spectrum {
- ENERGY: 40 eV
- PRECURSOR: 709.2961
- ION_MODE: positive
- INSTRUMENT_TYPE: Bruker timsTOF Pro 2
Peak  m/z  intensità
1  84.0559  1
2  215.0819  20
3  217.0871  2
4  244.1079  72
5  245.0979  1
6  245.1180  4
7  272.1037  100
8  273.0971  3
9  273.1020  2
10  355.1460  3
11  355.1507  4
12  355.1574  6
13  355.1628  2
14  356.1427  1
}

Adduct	[2M+H]+
Neutral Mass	354.1440
Formula	C17H18N6O3
Precursor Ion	C34H37N12O6+
Rdbe	12
Smiles	COc1ccc(C)cc1-n1ccc(C(=O)NCC(=O)Nc2cn[nH]c2)n1
Name	2-{[1-(2-methoxy-5-methylphenyl)-1H-pyrazol-3-yl]formamido}-N-(1H-pyrazol-4-yl)acetamide
